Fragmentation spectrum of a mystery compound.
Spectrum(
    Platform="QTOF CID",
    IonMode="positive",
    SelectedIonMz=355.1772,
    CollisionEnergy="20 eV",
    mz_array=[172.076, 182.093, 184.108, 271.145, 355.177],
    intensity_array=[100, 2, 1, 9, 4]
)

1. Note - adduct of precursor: [M+H]+
2. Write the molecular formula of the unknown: C19H22N4O3
3. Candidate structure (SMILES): C1(OC)CC(c2nnc(C)o2)N(C(=O)c2cc3c(C)c(C)ccc3[nH]2)C1
